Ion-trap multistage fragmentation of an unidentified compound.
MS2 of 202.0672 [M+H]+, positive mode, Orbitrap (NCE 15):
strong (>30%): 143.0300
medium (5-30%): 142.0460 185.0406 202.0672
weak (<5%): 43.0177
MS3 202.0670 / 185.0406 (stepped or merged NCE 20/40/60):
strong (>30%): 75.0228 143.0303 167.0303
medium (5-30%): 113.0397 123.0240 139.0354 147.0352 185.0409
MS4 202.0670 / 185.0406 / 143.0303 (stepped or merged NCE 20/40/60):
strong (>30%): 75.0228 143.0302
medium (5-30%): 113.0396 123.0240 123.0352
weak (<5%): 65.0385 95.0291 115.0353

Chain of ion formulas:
C9H10F2NO2+, minus H3N gives C9H7F2O2+, minus C2H2O gives C7H5F2O+
{"formula": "C9H9F2NO2", "smiles": "NC(CC(=O)O)c1c(F)cccc1F"}
